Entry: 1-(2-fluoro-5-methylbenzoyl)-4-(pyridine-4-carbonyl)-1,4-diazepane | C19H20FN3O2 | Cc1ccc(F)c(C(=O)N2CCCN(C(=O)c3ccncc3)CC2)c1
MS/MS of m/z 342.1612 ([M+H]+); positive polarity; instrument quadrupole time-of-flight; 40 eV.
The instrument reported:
mz[80.049]=88 C5H6N+ | mz[106.029]=27 C6H4NO+ | mz[109.045]=61 C7H6F+ | mz[137.040]=1000 C8H6FO+ | mz[180.082]=31 C10H11FNO+ | mz[342.161]=28 C19H21FN3O2+
CCS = 184.1
